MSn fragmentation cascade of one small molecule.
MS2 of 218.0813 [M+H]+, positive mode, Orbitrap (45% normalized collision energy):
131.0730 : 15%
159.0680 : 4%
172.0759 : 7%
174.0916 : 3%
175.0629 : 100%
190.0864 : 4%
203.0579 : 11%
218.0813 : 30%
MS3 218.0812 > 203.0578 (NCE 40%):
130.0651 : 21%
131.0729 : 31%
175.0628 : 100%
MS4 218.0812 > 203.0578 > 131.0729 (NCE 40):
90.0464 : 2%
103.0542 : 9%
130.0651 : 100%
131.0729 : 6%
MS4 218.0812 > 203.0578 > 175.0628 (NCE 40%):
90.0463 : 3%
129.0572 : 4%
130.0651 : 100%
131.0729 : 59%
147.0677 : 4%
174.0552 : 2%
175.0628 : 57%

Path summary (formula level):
C12H12NO3+ -(CH3)-> C11H9NO3+ -(C2O3)-> C9H9N+
C12H12NO3+ -(CH3)-> C11H9NO3+ -(CO)-> C10H9NO2+
1. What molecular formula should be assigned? C12H11NO3
2. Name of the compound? 6-methoxy-2-methylquinoline-4-carboxylic acid
3. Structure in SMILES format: COc1ccc2nc(C)cc(C(=O)O)c2c1
